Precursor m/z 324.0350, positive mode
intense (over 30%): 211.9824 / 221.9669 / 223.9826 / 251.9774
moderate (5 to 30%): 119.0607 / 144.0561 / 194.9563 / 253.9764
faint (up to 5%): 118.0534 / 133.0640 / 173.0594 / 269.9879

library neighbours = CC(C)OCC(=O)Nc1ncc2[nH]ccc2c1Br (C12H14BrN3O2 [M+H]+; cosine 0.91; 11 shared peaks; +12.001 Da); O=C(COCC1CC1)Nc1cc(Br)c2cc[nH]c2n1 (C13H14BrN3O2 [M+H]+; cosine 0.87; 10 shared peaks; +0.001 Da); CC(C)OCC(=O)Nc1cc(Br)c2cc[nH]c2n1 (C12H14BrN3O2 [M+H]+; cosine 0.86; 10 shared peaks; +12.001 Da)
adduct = [M+H]+
formula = C13H14BrN3O2
rdbe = 8
smiles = O=C(COCC1CC1)Nc1ncc2[nH]ccc2c1Br
instrument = Bruker timsTOF Pro 2
collision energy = 40 eV
ccs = 164.2
